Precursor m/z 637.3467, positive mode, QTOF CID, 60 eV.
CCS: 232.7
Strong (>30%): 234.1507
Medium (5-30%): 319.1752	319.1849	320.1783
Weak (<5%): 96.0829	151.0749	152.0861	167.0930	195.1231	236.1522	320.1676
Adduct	[2M+H]+
Formula	C16H22N4O3
Fragments	319.1752 C16H23N4O3+, 234.1507 C14H20NO2+, 167.0930 C7H11N4O+, 151.0749 C9H11O2+
Smiles	COc1ccc(OCCN2CCCCC2c2nc(=O)[nH][nH]2)cc1
